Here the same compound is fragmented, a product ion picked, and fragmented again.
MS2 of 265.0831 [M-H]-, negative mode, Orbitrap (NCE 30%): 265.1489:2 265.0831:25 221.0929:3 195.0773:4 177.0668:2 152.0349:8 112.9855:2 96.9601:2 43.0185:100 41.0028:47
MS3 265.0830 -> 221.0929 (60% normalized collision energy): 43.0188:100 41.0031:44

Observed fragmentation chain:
C12H13N2O5- -(CO2)-> C11H13N2O3-
Formula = C12H14N2O5
Smiles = COc1ccc(C(=O)N2CCOC(C(=O)O)C2)cn1
